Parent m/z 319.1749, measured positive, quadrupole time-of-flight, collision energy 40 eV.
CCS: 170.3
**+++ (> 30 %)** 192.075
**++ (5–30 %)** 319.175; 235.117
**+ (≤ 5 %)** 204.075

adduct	[M+H]+
neutral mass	318.1667
formula	C14H21F3N4O
fragments	235.117 C9H14F3N4+; 192.075 C7H9F3N3+
smiles	CCCCC(=O)N(C)Cc1nnc2n1CCCC2C(F)(F)F
